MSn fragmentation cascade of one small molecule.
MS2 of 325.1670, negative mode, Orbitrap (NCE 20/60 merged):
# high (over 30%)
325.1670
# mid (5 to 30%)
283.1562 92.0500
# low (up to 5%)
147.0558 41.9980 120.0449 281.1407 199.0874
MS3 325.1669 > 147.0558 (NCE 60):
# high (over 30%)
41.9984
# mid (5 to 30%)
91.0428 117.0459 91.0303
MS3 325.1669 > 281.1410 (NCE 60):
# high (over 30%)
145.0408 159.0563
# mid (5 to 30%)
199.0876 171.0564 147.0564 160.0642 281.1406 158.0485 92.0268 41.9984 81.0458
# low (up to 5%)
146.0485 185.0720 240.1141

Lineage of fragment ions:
C18H21N4O2- -(C10H14N2O)-> C8H7N2O-
C18H21N4O2- -(C2H4O)-> C16H17N4O-
What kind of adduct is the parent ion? [M-H]-. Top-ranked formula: C18H22N4O2. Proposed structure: CC(=O)Nc1ccc(C(=O)N2CCCC(c3cnn(C)c3)C2)cc1.
